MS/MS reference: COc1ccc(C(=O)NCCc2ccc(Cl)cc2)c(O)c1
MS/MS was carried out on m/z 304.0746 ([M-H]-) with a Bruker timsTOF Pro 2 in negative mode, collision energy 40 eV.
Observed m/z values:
135.0086	100	C7H3O3-
151.0273	86	C7H5NO3-
133.0170	75	C7H3NO2-
166.0508	61	C8H8NO3-
148.0405	54	C8H6NO2-
164.0350	41	C8H6NO3-
108.0213	33
121.0300	28	C7H5O2-
105.0217	15	C6H3NO-
91.0185	13	C6H3O-
125.0165	10	C7H6Cl-
123.0456	9	C7H7O2-
118.0301	7	C7H4NO-
123.0327	5	C6H5NO2-
80.0265	3
Ion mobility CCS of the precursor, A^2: 175.3
